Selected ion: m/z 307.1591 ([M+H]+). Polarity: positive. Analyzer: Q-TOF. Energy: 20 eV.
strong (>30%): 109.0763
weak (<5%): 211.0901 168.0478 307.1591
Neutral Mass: 306.1514
Candidate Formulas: C9H21F3N4O4 (+1.1 ppm), C15H22N4OS (+1.3 ppm), C12H23FN4O2S (-2.5 ppm), C14H27ClN2OS (-4.7 ppm), C7H18F4N8O (-7.0 ppm); 25 CHNOPSFCl formulas within 10 ppm
Formula: C15H22N4OS
Precursor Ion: C15H23N4OS+
Fragments: 211.0901 C10H15N2OS+, 168.0478 C8H10NOS+, 109.0763 C6H9N2+
Smiles: Cc1c(CN(C)C(=O)c2csc(C(C)(C)C)n2)cnn1C
